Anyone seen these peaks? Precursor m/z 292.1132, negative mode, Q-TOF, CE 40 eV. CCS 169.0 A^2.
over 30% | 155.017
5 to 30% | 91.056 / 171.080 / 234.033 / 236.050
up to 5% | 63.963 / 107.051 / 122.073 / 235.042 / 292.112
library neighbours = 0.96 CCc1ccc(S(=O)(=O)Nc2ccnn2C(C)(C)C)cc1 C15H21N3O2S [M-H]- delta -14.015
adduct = [M-H]-
neutral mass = 293.1198
candidate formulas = C22H15N (+0.1 ppm), C12H13F2N7 (+1.5 ppm), C14H19N3O2S (+2.3 ppm), C15H20NO3P (+8.2 ppm), C14H16FN3O3 (+9.9 ppm); 27 CHNOPSFCl formulas within 10 ppm
formula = C14H19N3O2S
precursor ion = C14H18N3O2S-
fragments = 236.050 C10H10N3O2S-; 155.017 C7H7O2S-; 91.056 C7H7-
neutral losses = C4H8 (butene) to 236.050
rdbe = 7
groups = sulfonamide; benzene ring; pyrazole
name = N-(1-tert-butyl-1H-pyrazol-5-yl)-4-methylbenzene-1-sulfonamide
smiles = Cc1ccc(S(=O)(=O)Nc2ccnn2C(C)(C)C)cc1
